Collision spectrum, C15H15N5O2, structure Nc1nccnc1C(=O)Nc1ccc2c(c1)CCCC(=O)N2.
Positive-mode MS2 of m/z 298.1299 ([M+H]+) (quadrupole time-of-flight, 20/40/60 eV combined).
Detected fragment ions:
strong (>30%): 298.1306 94.0403
medium (5-30%): 280.1200 122.0356 159.0920 67.0294 185.0718 132.0811
weak (<5%): 158.0848 203.0820 121.0763 177.1024 176.0951 131.0661 130.0653 117.0578
CCS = 182.8
